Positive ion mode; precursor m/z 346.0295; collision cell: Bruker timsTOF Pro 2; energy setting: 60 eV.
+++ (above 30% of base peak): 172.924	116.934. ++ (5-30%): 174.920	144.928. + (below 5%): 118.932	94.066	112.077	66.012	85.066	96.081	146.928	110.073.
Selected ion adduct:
[M+H]+
Which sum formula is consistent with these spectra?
C13H16BrNO5
Annotated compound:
3-[1-(5-bromofuran-2-yl)-N-[(oxolan-2-yl)methyl]formamido]propanoic acid
What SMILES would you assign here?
O=C(O)CCN(CC1CCCO1)C(=O)c1ccc(Br)o1
